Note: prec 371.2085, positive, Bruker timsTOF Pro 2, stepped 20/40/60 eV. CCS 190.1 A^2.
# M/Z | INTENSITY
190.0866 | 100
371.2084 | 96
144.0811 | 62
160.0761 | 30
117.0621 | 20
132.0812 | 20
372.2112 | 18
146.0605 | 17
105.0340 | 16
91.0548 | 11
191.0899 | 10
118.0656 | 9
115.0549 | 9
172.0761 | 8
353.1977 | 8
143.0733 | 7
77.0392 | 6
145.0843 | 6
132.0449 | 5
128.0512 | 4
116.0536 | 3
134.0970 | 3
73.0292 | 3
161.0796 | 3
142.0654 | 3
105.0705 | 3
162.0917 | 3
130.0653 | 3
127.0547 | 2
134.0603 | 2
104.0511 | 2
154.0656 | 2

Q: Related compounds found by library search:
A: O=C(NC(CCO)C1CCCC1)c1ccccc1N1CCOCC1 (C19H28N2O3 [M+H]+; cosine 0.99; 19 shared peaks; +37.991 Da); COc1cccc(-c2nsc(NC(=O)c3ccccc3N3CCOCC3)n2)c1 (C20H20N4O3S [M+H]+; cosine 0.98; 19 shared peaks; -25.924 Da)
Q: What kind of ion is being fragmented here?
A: [M+H]+
Q: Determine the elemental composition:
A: C20H26N4O3
Q: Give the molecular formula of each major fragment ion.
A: 190.0866 C11H12NO2+, 160.0761 C10H10NO+, 144.0811 C10H10N+
Q: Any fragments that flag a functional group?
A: 105.0340 = benzoyl; 77.0392 = phenyl
Q: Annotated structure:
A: O=C(NC1CC(Cn2cccn2)CC1O)c1ccccc1N1CCOCC1
